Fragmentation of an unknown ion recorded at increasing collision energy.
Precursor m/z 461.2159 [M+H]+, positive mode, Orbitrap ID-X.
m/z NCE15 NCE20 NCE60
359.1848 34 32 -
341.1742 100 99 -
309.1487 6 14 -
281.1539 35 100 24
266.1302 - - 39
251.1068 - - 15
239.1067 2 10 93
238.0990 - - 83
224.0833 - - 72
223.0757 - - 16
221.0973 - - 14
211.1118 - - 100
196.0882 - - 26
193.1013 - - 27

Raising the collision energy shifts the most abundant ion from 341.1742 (C21H25O4+) to 211.1118 (C15H15O+).
{"fragments": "359.1848 C21H27O5+; 341.1742 C21H25O4+; 309.1487 C20H21O3+; 281.1539 C19H21O2+; 266.1302 C18H18O2+; 251.1068 C17H15O2+; 239.1067 C16H15O2+; 238.0990 C16H14O2+", "formula": "C25H32O8", "class": "Prenol lipids / Diterpenoids", "smiles": "COC(=O)C1(C)CCC(OC(C)=O)C2(C)c3c(O)cc(C(C)C)cc3C(=O)C(OC(C)=O)C12"}
